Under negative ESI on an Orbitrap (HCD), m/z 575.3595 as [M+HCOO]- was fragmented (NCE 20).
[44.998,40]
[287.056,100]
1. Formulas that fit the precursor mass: C28H47ClN8 (+0.1 ppm), C24H52ClFN4O5 (+0.5 ppm), C32H50O6 (+1.1 ppm), C26H52F2O8 (-3.3 ppm), C23H49F3N6O2S (+4.4 ppm); 53 CHNOPSFCl formulas within 5 ppm
2. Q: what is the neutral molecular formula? C32H50O6
3. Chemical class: Prenol lipids
4. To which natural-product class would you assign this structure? Terpenoids > Triterpenoids
5. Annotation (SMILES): CC(=O)OC(C1CC(C)C2=C3CC(O)C4C5(C)CCC(=O)C(C)(C)C5CCC4(C)C3(C)CC2O1)C(C)(C)O
6. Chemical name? Alisol F 24-acetate
7. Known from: Phellodendron amurense
